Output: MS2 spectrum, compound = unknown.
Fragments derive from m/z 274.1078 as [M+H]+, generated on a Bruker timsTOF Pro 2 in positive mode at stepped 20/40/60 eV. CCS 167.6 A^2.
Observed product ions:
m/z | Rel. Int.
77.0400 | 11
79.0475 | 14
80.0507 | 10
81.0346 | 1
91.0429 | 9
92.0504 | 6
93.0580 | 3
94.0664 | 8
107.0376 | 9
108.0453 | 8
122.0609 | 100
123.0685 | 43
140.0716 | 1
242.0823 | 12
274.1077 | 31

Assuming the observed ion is [M+H]+, M is 274.1078 - 1.0073 = 273.1005 Da.
Against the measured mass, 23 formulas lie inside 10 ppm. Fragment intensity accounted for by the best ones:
C8H15N7O2S -1.0 ppm, 94%
C15H15NO4 +1.5 ppm, 94%
C12H16FNO5 -2.7 ppm, 94%
C10H16ClN5O2 +4.7 ppm, 94%
Parsimony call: C15H15NO4 (+1.5 ppm, RDBE 9) beats C8H15N7O2S, which covers the fragments equally but needs more heteroatom kinds.
Explained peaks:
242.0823 C14H12NO3+, loss of methanol (CH4O)
123.0685 C7H9NO+, loss of C8H7O3
122.0609 C7H8NO+, loss of C8H8O3
80.0507 C5H6N+, loss of C10H10O4
77.0400 C6H5+, loss of C9H11NO4; phenyl
Observed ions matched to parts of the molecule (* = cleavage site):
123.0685 *Cc1cccc(OC)n1
122.0609 *Cc1cccc(OC)n1
80.0507 *c1cccc(*)n1
77.0400 *c1ccc(*)cc1
Answer: C15H15NO4, COC(=O)c1ccc(OCc2cccc(OC)n2)cc1
